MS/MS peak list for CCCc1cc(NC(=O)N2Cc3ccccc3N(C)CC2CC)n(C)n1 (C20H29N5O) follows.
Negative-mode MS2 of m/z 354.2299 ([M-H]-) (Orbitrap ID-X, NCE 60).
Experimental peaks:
m/z 41.998/5;70.066/65;106.066/25;116.050/25;123.080/46;136.088/4;138.103/100;189.139/7
